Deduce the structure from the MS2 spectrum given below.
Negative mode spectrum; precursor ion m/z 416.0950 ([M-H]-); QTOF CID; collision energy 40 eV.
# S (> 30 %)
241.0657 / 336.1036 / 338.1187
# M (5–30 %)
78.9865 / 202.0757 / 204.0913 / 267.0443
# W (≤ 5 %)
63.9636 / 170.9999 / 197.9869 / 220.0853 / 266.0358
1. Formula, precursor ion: C16H22N3O6S2-
2. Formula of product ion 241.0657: C10H13N2O3S-
3. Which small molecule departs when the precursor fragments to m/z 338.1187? CH2O2S
4. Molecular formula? C16H23N3O6S2
5. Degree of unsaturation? 7
6. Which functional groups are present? amide; phenol; sulfonamide; benzene ring; pyrrolidine
7. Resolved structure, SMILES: CS(=O)(=O)N1CCCC1C(=O)Nc1cc(S(=O)(=O)N2CCCC2)ccc1O
